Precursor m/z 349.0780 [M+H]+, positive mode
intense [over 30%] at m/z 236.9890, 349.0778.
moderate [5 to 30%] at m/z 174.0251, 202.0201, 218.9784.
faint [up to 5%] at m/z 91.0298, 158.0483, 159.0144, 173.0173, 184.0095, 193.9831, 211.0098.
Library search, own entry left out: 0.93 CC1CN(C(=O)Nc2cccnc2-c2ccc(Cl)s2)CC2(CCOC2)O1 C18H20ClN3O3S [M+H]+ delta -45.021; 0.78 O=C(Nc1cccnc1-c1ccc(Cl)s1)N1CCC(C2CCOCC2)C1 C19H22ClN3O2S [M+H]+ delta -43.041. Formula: C17H17ClN2O2S. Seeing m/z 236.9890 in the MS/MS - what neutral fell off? C7H12O. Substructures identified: amide, pyridine, thiophene, aryl chloride. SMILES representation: O=C(Nc1cccnc1-c1ccc(Cl)s1)C1CCOC1C1CC1. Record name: rac-(2R,3S)-N-[2-(5-chlorothiophen-2-yl)pyridin-3-yl]-2-cyclopropyloxolane-3-carboxamide. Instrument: Bruker timsTOF Pro 2. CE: stepped 20/40/60 eV. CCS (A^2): 178.6.
